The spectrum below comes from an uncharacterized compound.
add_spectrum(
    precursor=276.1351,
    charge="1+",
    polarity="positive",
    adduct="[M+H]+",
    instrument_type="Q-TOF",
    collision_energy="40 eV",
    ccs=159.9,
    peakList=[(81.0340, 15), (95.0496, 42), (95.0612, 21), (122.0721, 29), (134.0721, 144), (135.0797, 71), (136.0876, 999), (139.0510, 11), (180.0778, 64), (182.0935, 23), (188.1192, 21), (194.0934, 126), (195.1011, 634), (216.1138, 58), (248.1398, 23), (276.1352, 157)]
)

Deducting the [M+H]+ adduct from the precursor gives 276.1351 - 1.0073 = 275.1278 Da.
Got 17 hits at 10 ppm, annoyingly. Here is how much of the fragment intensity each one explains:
C11H18FN3O4 -1.1 ppm, 100%
C12H22NO4P -3.0 ppm, 100%
C14H17N3O3 +3.0 ppm, 100%
Tied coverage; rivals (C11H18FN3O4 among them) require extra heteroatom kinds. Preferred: C14H17N3O3, +3.0 ppm, RDBE 8.
Explained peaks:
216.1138 C12H14N3O+, loss of C2H4O2
194.0934 C9H12N3O2+, loss of C5H6O
180.0778 C8H10N3O2+, loss of C6H8O
136.0876 C7H10N3+, loss of C7H8O3
134.0721 C7H8N3+, loss of C7H10O3
Parts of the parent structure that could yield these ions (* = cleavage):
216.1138 *C1CCn2c(CCc3ccco3)nnc2C1
194.0934 *Cc1nnc2n1CCC(C(=O)OC)C2
180.0778 *c1nnc2n1CCC(C(=O)OC)C2
136.0876 *Cc1nnc2n1CCC(*)C2
Final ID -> COC(=O)C1CCn2c(CCc3ccco3)nnc2C1 | C14H17N3O3
